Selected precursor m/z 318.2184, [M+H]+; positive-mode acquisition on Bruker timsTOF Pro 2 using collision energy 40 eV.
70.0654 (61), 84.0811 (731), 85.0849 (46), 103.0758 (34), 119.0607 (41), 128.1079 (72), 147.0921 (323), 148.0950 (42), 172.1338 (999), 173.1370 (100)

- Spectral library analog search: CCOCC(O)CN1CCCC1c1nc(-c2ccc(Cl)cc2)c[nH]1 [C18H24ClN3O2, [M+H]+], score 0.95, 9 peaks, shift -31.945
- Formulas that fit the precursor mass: C18H27N3O2 (+2.5 ppm), C16H32NO3P (-2.7 ppm), C11H24FN9O (+7.4 ppm); 12 CHNOPSFCl formulas within 10 ppm
- Neutral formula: C18H27N3O2
- Which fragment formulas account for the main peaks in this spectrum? 172.1338 C9H18NO2+, 147.0921 C9H11N2+, 128.1079 C7H14NO+, 84.0811 C5H10N+, 70.0654 C4H8N+
- Do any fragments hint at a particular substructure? 70.0654 = pyrrolinium (proline/pyrrolidine immonium)
- SMILES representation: OC(COCC)CN1CCCC1c1nc2ccccc2n1CC
